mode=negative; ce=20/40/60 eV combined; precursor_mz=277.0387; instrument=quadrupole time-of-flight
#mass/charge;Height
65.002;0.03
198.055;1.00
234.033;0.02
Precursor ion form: [M-H]-
Formula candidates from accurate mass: C5H13Cl2FN6O2 (-0.5 ppm), C13H11ClN2O3 (+0.6 ppm), C11H7FN4O4 (+3.0 ppm), C10H12ClFN2O4 (-3.5 ppm), C13H14Cl2F2 (+6.9 ppm); 53 CHNOPSFCl formulas within 10 ppm
Give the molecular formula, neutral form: C13H11ClN2O3
Structure, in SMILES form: NC(=O)C(NC(=O)c1ccc(Cl)o1)c1ccccc1
